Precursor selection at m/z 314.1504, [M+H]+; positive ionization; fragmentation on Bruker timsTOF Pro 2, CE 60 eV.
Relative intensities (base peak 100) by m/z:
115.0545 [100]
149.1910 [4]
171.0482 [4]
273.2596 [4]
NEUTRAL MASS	313.1426
FORMULA	C17H19N3O3
GROUPS	amide; methoxy; benzene ring; pyrrolidine
NAME	(2S,4S)-4-methoxy-1-(5-phenyl-1H-pyrrole-2-carbonyl)pyrrolidine-2-carboxamide
SMILES	COC1CC(C(N)=O)N(C(=O)c2ccc(-c3ccccc3)[nH]2)C1
